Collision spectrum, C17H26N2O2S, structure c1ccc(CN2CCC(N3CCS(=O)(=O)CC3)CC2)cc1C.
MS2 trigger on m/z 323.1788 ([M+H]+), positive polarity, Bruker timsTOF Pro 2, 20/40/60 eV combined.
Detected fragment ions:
77.0390=0.07;79.0546=0.07;103.0548=0.05;105.0703=1.00;188.1441=0.47;323.1793=0.37
